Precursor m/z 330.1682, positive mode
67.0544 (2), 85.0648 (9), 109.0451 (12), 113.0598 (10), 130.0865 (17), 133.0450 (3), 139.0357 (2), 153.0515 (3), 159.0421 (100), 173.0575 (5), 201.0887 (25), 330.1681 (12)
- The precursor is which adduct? [M+H]+
- Neutral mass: 329.1603
- Which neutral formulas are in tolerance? C12H28NO7P (+1.8 ppm), C17H22F3NO2 (+2.0 ppm), C19H23NO4 (-5.4 ppm); 40 CHNOPSFCl formulas within 10 ppm
- Give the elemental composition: C17H22F3NO2
- What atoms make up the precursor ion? C17H23F3NO2+
- Loss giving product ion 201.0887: C6H11NO2
- Suggested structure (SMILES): C(NC(=O)C1CCOCC1)(c1cccc(C(F)(F)F)c1)C(C)C
- Which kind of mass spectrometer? Bruker timsTOF Pro 2
- Which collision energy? 20/40/60 eV combined
- CCS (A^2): 175.8
